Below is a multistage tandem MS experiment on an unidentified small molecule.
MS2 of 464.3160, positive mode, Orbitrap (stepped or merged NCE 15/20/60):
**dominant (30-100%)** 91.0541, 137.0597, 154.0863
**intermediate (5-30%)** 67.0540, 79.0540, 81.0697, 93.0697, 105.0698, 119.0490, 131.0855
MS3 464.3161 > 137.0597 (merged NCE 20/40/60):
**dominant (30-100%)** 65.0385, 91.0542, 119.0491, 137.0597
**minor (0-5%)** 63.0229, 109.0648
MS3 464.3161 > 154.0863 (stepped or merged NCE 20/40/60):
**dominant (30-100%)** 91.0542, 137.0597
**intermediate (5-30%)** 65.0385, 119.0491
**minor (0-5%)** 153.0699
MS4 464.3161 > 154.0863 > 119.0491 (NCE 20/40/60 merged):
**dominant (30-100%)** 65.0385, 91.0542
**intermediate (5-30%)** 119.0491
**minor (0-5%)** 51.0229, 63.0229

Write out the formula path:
C30H42NO3+ -(C22H33NO)-> C8H9O2+
C30H42NO3+ -(C22H30O)-> C8H12NO2+ -(H5NO)-> C8H7O+
{"adduct": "[M+H]+", "formula": "C30H41NO3", "name": "dopamine-C22:6", "smiles": "CCC=CCC=CCC=CCC=CCC=CCC=CCCC(=O)NCCc1ccc(O)c(O)c1"}
